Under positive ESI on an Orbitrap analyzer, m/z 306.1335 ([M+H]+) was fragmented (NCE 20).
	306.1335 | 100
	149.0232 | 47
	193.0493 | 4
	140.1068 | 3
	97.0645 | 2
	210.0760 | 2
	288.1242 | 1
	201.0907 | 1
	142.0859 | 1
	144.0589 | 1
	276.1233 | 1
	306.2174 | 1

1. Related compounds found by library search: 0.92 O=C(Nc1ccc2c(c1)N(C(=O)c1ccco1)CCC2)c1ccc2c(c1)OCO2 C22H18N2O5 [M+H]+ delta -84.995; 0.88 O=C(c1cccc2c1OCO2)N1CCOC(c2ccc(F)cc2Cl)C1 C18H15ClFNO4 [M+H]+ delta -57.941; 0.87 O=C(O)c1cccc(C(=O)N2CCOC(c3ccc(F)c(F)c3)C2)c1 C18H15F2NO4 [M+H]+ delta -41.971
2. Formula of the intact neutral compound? C16H19NO5
3. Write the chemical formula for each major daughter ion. 193.0493 C10H9O4+, 149.0232 C8H5O3+, 140.1068 C8H14NO+
4. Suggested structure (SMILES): O=C(c1ccc2c(c1)OCO2)N1CCOC2(CCOCC2)C1
